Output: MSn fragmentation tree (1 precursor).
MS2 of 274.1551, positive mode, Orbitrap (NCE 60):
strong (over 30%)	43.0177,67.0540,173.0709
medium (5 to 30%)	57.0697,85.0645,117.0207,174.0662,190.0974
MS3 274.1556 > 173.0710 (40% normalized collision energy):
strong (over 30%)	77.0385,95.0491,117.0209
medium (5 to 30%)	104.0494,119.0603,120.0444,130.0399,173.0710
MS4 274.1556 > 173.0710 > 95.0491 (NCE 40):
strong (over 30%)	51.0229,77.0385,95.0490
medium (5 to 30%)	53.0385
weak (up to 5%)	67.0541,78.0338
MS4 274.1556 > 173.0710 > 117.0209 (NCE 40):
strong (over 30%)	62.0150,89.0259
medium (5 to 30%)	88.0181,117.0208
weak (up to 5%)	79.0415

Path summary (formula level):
C15H20N3O2+ -(C5H11NO)-> C10H9N2O+
Ionized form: [M+H]+
Deduce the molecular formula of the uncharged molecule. C15H19N3O2
Top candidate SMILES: n1c(C)c(NCC2CCCO2)nc2ccc(OC)cc12
